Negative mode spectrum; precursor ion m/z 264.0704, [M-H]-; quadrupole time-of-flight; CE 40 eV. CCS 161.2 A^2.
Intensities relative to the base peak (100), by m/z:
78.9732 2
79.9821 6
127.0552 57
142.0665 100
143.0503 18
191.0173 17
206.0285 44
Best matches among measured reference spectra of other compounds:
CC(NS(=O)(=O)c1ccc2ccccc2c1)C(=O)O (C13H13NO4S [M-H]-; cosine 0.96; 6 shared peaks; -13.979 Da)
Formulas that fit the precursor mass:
C13H15NO3S (+1.6 ppm), C13H13ClFN3 (-2.0 ppm), C10H13F2NO5 (+5.6 ppm), C9H15NO8 (-7.9 ppm), C13H12FNO4 (+10.0 ppm); 21 CHNOPSFCl formulas within 10 ppm
Give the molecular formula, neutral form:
C13H15NO3S
Major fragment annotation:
206.0285 C10H8NO2S-; 191.0173 C10H7O2S-; 127.0552 C10H7-
Annotation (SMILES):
CC(O)CNS(=O)(=O)c1ccc2ccccc2c1
